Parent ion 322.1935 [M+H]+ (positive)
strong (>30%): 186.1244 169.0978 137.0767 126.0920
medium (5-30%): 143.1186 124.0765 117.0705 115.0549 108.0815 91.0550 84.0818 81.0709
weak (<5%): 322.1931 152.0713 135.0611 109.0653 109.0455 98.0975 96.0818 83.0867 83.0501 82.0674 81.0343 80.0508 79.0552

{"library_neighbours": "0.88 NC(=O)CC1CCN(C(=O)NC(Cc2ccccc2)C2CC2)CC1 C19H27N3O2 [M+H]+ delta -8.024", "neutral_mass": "321.1853", "formula": "C17H24FN3O2", "fragments": "186.1244 C8H16N3O2+, 169.0978 C8H13N2O2+, 143.1186 C7H15N2O+, 137.0767 C9H10F+, 126.0920 C7H12NO+, 109.0653 C7H9O+, 84.0818 C5H10N+, 81.0709 C6H9+", "smiles": "Cc1ccc(C(C)NC(=O)N2CCCC(CC(N)=O)C2)cc1F", "instrument": "Bruker timsTOF Pro 2", "collision_energy": "20/40/60 eV combined", "ccs": "176.7"}
